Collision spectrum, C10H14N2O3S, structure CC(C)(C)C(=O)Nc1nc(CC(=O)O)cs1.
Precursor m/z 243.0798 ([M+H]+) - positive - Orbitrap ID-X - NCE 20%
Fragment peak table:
197.0743 100 C9H13N2OS+
243.0797 96 C10H15N2O3S+
57.0698 60 C4H9+
159.0223 5 C5H7N2O2S+
